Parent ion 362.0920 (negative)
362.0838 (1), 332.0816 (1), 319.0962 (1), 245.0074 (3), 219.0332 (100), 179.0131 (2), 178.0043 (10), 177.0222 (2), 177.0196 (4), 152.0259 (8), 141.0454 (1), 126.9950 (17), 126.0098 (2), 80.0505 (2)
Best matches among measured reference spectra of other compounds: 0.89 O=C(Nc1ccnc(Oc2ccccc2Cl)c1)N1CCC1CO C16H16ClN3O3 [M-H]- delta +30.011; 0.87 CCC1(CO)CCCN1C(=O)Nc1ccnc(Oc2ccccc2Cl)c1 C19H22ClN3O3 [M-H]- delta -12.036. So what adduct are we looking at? [M-H]-. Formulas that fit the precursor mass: C17H24Cl2FNS (+0.6 ppm), C11H22FNO9S (-1.8 ppm), C17H18ClN3O4 (+1.9 ppm), C15H14F5N3O2 (-3.7 ppm), C13H14ClN9O2 (+9.3 ppm); 109 CHNOPSFCl formulas within 10 ppm. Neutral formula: C17H18ClN3O4. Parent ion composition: C17H17ClN3O4-. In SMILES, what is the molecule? O=C(Nc1ccnc(Oc2ccccc2Cl)c1)N1CC(O)CC1CO. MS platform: Bruker timsTOF Pro 2. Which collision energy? 40 eV. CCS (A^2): 190.7.
